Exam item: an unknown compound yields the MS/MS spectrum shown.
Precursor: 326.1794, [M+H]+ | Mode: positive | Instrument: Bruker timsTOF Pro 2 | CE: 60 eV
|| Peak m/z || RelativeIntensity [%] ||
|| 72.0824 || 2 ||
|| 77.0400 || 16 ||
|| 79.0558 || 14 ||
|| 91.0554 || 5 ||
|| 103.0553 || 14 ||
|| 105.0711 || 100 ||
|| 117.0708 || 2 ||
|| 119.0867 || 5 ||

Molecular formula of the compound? C17H27NO3S
Proposed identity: N-[2-methyl-2-(2-methylphenyl)propyl]-2-(2-methylpropanesulfonyl)acetamide
Suggested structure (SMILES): CC(C)(CNC(=O)CS(=O)(=O)CC(C)C)c1ccccc1C
